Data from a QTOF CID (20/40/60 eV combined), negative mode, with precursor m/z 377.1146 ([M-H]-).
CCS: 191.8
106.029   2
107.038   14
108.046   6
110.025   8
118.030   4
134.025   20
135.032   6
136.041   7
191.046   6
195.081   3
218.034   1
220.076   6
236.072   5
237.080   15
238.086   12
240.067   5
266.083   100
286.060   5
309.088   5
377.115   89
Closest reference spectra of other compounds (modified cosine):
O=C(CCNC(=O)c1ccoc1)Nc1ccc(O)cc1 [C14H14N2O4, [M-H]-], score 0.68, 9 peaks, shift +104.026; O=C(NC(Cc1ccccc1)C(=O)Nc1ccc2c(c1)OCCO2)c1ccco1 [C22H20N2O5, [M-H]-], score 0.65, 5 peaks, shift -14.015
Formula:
C21H18N2O5
Key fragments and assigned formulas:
266.083 C16H12NO3-; 134.025 C7H4NO2-; 107.038 C6H5NO-
Can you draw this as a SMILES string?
c1(C(=O)NC(Cc2ccccc2)C(=O)Nc2ccc3c(c2)OCO3)ccco1
